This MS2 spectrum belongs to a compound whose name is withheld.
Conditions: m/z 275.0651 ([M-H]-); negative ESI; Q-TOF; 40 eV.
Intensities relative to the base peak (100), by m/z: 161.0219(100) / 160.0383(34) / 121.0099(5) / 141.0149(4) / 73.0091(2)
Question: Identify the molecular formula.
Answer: C11H11F3N2O3
Question: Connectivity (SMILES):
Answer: CNC(=O)NC(=O)COc1cccc(C(F)(F)F)c1
Question: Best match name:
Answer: 3-methyl-1-{2-[3-(trifluoromethyl)phenoxy]acetyl}urea
